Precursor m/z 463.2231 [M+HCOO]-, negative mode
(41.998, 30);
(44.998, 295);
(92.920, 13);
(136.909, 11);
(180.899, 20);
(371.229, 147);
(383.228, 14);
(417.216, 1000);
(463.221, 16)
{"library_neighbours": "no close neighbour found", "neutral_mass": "418.2250", "formula": "C18H34N4O5S", "diagnostic_ions": "41.998 = cyanate", "name": "Biotin-PEG3-Amine", "smiles": "C1(=O)NC2CSC(CCCCC(=O)NCCOCCOCCOCCN)C2N1", "instrument": "Orbitrap ID-X", "collision_energy": "NCE 15/20/60 merged"}
